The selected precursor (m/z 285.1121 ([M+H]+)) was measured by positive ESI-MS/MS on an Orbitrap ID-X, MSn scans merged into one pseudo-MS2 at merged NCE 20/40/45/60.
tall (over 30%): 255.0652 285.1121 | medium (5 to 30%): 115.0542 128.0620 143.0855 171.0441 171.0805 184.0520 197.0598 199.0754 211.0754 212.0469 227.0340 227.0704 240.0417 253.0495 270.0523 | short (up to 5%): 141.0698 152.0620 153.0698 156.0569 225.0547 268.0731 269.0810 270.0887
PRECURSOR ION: C17H17O4+
FRAGMENTS: 255.0652 C15H11O4+; 240.0417 C14H8O4+; 227.0704 C14H11O3+; 212.0469 C13H8O3+; 211.0754 C14H11O2+; 199.0754 C13H11O2+; 197.0598 C13H9O2+; 171.0441 C11H7O2+
FORMULA: C17H16O4
RDBE: 10
GROUPS: methoxy; benzene ring; furan
SMILES: C=CC(C)(C)c1c2occc2c(OC)c2ccc(=O)oc12
NAME: Furopinnarin
